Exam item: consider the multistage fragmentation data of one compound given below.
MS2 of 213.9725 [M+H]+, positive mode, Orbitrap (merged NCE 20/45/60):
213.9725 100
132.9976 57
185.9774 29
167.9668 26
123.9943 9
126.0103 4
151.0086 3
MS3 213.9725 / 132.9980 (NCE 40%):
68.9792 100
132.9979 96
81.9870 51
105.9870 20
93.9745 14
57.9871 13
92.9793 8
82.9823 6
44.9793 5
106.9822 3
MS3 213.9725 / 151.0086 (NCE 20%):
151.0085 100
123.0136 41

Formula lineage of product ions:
C8H5ClNO2S+, minus CH2ClO2 gives C7H3NS+
C8H5ClNO2S+, minus CClO gives C7H5NOS+
{"formula": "C8H4ClNO2S", "smiles": "O=C(O)c1nc2cc(Cl)ccc2s1"}
